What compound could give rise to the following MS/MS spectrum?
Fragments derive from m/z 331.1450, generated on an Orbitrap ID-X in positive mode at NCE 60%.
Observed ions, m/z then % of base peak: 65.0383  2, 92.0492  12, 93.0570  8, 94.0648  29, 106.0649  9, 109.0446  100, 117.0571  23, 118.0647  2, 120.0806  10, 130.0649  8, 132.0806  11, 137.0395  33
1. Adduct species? [M+H]+
2. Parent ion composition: C18H20FN2O3+
3. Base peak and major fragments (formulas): 137.0395 C8H6FO+, 117.0571 C8H7N+, 109.0446 C7H6F+, 94.0648 C6H8N+, 92.0492 C6H6N+
4. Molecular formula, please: C18H19FN2O3
5. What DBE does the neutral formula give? 10
6. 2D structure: O=C(NCC(CO)Cc1cccnc1)C1Cc2cc(F)ccc2O1
